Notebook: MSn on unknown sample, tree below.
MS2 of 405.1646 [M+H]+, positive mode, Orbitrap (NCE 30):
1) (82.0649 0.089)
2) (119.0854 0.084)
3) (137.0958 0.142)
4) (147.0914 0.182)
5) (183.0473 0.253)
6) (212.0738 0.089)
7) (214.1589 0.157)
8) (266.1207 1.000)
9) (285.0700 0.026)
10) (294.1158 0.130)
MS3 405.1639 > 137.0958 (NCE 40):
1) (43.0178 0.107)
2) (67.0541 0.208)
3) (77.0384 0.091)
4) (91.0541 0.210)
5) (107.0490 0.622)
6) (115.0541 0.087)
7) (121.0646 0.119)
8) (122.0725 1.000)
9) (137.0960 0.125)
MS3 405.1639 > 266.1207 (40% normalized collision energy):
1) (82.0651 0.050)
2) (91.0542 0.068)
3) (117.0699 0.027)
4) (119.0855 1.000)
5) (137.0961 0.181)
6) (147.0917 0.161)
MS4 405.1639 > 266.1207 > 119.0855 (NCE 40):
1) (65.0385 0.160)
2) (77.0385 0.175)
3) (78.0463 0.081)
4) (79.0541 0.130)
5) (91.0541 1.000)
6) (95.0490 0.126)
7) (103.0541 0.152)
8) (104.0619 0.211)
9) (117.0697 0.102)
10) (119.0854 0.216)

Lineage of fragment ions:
C21H26FN2O3S+ -(C7H6FNO)-> C14H20NO2S+ -(C5H9NO2S)-> C9H11+
Formula	C21H25FN2O3S
Smiles	Cc1cc(C)c(S(=O)(=O)N2CCCC(C(=O)Nc3ccccc3F)C2)c(C)c1
